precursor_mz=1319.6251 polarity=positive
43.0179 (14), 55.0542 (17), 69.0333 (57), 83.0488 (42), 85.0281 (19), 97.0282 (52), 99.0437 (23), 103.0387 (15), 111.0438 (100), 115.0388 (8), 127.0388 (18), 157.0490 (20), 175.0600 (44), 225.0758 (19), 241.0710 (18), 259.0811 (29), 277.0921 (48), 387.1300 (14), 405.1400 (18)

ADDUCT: [M+H]+
FORMULA: C63H98O29
FRAGMENTS: 175.0600 C7H11O5+, 97.0282 C5H5O2+, 69.0333 C4H5O+
CLASS: Prenol lipids / Triterpenoids
NAME: Tubeimoside I
SMILES: CC1OC2OC3C(OCC(O)C3O)OC(=O)C34CCC(C)(C)CC3C3=CCC5C6(C)CC(O)C(OC7OC(CO)C(O)C(O)C7OC7OCC(OC(=O)CC(C)(O)CC(=O)OC1C(OC1OCC(O)C(O)C1O)C2O)C(O)C7O)C(C)(CO)C6CCC5(C)C3(C)CC4
MAIN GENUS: Bolbostemma
INSTRUMENT: Orbitrap ID-X, MSn scans merged into one pseudo-MS2
COLLISION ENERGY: merged NCE 15/20/40/60
